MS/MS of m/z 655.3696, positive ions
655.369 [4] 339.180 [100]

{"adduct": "[2M+Na]+", "neutral_mass": "316.1899", "formula": "C17H24N4O2", "precursor_ion": "C34H48N8NaO4+", "fragments": "339.180 C17H24N4NaO2+", "instrument": "Bruker timsTOF Pro 2", "collision_energy": "20 eV", "ccs": "257.3"}
